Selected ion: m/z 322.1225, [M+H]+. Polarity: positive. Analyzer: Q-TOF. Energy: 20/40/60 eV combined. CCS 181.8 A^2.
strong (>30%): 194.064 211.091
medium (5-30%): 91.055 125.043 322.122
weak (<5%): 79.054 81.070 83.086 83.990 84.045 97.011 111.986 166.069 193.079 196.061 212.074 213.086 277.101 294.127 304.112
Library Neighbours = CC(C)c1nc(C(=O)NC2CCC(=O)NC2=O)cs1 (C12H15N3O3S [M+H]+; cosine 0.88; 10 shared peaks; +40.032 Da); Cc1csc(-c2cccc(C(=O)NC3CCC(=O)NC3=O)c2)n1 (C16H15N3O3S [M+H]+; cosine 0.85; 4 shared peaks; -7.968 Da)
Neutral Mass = 321.1147
Candidate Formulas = C15H16F5NO (+0.1 ppm), C15H19N3O3S (+1.6 ppm), C9H21F2N3O5S (-5.5 ppm); 51 CHNOPSFCl formulas within 10 ppm
Formula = C15H19N3O3S
Smiles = O=C1CCC(NC(=O)c2csc(C3CCCCC3)n2)C(=O)N1
